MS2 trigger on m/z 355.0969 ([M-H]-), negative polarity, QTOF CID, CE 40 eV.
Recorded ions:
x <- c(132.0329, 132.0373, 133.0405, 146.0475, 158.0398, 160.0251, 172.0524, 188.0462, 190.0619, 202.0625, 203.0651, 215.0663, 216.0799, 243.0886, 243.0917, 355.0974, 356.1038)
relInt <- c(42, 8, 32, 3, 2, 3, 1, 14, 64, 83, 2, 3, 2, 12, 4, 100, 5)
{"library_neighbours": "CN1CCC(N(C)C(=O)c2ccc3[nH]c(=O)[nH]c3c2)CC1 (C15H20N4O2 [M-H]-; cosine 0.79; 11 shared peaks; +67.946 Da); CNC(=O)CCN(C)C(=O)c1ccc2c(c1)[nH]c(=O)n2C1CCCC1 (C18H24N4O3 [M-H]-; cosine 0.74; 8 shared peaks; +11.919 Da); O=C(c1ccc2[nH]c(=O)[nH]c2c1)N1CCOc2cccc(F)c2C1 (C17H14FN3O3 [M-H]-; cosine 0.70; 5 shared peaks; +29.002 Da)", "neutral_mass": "356.1040", "formula": "C18H17ClN4O2", "fragments": "243.0886 C12H11N4O2-, 202.0625 C10H8N3O2-, 190.0619 C9H8N3O2-, 188.0462 C9H6N3O2-, 133.0405 C7H5N2O-", "smiles": "O=C(c1ccc2[nH]c(=O)[nH]c2c1)N1CCNC(c2ccccc2Cl)C1"}
